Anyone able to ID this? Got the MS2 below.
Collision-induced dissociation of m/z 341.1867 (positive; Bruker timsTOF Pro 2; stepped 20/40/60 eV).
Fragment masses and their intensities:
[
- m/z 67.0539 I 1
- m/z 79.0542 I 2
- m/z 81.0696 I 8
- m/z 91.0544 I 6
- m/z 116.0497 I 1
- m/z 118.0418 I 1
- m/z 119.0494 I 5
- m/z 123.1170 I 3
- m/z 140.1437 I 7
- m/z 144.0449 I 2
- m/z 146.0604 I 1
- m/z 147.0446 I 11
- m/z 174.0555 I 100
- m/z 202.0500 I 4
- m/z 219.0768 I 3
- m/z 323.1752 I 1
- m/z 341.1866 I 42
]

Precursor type [M+H]+; M(neutral) = 341.1867 - 1.0073 = 340.1794 Da.
Of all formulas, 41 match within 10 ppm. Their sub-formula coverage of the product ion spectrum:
C20H24N2O3 +2.1 ppm, 94%
C15H25ClN6O +4.7 ppm, 93%
C14H25N6O2P +5.2 ppm, 89%
Result: C20H24N2O3 explains the most MS/MS signal at +2.1 ppm, RDBE 10.
Product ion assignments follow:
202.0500 C11H8NO3+, loss of C9H17N
174.0555 C10H8NO2+, loss of C10H17NO
147.0446 C9H7O2+, loss of C11H18N2O
140.1437 C9H18N+, loss of C11H7NO3
119.0494 C8H7O+, loss of C12H18N2O2
91.0544 C7H7+, loss of C13H18N2O3
81.0696 C6H9+, loss of C14H16N2O3
Note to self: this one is Cc1ccc2c(c1)C(=O)N(CC(=O)N1CCCC1C1CCCC1)C2=O, C20H24N2O3.
